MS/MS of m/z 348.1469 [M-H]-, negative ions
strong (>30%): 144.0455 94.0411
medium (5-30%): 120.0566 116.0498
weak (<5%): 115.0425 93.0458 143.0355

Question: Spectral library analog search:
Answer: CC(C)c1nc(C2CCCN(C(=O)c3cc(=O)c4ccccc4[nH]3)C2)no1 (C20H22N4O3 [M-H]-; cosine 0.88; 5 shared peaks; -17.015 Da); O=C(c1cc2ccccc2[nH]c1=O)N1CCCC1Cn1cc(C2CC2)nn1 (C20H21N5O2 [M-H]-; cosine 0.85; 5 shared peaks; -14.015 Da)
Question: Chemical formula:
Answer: C19H19N5O2
Question: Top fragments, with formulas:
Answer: 144.0455 C9H6NO-, 120.0566 C6H6N3-, 116.0498 C8H6N-, 115.0425 C8H5N-, 94.0411 C4H4N3-
Question: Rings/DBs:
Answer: 13
Question: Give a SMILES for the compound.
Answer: O=C(c1cc2ccccc2c(=O)[nH]1)N1CCC(Nc2cccnn2)CC1
Question: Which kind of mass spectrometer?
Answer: Bruker timsTOF Pro 2
Question: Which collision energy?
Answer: 60 eV
Question: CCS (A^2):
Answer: 197.4
